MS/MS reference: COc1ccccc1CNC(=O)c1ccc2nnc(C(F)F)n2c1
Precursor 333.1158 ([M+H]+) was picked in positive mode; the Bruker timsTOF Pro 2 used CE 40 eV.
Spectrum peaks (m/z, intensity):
MZ | 91.0544 | 121.0652 | 122.0602 | 136.0755 | 169.0451 | 170.0527 | 198.0477 | 333.1157
abundance | 73 | 45 | 100 | 30 | 94 | 36 | 63 | 30
ann | C7H7+ | C8H9O+ | C7H8NO+ | C8H10NO+ | - | C7H6F2N3+ | C8H6F2N3O+ | C16H15F2N4O2+
CCS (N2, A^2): 179.1
